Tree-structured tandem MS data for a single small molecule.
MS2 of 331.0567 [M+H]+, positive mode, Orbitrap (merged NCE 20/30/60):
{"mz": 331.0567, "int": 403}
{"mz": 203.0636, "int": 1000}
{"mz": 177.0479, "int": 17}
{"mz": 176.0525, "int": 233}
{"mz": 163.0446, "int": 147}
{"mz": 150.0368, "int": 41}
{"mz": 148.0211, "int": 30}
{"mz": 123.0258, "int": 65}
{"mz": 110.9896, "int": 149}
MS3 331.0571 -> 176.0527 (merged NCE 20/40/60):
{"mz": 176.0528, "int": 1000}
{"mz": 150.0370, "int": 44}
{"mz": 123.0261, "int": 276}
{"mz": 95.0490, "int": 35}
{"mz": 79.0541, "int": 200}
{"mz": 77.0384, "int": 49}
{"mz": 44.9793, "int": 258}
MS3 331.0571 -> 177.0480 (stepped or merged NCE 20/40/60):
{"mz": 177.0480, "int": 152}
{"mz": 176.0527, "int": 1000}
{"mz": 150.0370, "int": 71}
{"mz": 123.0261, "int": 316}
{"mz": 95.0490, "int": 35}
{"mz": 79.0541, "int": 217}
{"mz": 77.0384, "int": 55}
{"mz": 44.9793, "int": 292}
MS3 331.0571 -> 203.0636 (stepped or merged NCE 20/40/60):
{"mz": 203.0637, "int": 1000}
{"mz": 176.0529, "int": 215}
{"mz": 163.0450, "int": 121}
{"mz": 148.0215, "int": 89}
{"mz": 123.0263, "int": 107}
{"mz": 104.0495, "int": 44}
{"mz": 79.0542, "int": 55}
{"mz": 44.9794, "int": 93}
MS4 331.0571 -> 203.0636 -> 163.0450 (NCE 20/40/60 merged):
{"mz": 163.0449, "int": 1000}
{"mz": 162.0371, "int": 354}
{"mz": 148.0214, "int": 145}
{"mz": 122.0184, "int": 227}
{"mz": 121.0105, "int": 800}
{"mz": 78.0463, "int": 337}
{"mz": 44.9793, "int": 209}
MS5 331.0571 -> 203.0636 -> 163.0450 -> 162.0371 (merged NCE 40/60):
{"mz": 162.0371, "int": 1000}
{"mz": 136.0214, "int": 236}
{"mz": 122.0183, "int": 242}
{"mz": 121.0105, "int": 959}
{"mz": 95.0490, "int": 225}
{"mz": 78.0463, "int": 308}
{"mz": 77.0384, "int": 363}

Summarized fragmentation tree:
C16H15N2O2S2+ -(C6H5NO2S)-> C10H10NS+
C16H15N2O2S2+ -(C7H6O2S)-> C9H9N2S+
C16H15N2O2S2+ -(C5H4O2S)-> C11H11N2S+ -(C2H2N)-> C9H9NS+ -(H)-> C9H8NS+
- Proposed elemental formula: C16H14N2O2S2
- Tentative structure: Cc1cccc2sc(N3CC(OC(=O)c4ccsc4)C3)nc12
